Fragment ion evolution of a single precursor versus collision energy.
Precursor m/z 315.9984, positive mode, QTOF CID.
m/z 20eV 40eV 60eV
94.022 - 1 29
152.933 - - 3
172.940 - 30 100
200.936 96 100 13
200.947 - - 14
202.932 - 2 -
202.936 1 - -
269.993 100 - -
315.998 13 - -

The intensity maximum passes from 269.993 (C11H10BrFNO+) at low energy to 172.940 (C6H3BrF+) at high energy.
Question: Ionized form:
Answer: [M+H]+
Question: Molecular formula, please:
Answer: C12H11BrFNO3
Question: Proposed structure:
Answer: N1(C(=O)c2cc(F)cc(Br)c2)CCCC1C(=O)O
Question: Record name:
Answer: (2R)-1-(3-bromo-5-fluorobenzoyl)pyrrolidine-2-carboxylic acid
